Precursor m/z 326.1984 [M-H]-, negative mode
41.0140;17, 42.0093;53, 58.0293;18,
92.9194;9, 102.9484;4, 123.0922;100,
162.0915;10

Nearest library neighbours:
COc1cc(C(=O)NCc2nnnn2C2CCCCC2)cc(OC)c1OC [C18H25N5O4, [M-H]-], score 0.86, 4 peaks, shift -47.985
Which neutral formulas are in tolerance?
C14H30FNO6 (-0.1 ppm), C18H25N5O (-0.7 ppm), C13H25F4N5 (+3.3 ppm), C17H29NO5 (+3.4 ppm); 9 CHNOPSFCl formulas within 5 ppm
What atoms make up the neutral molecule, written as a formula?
C18H25N5O
Structure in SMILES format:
O=C(CCCc1ccccc1)NCc1nnnn1C1CCCCC1
Which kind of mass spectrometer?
Orbitrap ID-X
Which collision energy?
NCE 60%
